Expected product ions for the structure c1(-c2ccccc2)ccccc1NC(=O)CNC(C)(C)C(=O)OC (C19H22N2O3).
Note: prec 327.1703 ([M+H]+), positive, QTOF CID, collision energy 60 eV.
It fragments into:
70.065 (1.000) <C4H8N+>; 170.097 (0.232) <C12H12N+>; 73.065 (0.153) <C4H9O+>; 153.070 (0.143) <C12H9+>; 102.091 (0.113) <C5H12NO+>; 152.062 (0.096) <C12H8+>; 169.088 (0.063) <C12H11N+>; 72.081 (0.041) <C4H10N+>; 165.070 (0.029); 128.063 (0.026);
180.081 (0.024) <C13H10N+>; 143.085 (0.023)
